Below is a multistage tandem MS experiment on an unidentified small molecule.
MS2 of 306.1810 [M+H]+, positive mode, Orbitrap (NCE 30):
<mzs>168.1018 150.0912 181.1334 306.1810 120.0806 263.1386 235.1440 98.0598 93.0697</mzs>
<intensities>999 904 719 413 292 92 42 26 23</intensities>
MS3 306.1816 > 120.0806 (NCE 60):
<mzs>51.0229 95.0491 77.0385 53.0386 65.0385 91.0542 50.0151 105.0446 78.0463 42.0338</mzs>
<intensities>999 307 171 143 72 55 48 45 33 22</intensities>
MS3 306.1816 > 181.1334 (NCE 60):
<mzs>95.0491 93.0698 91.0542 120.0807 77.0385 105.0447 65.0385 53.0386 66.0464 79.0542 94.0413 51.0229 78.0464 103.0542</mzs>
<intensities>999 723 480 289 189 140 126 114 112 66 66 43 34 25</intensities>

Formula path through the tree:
C16H24N3O3+ -(C8H14N2O3)-> C8H10N+
C16H24N3O3+ -(C6H7NO2)-> C10H17N2O+
- Candidate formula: C16H23N3O3
- Putative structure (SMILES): COc1c(C)cnc(CN(C)C(=O)C2CC(=O)N(C)C2)c1C
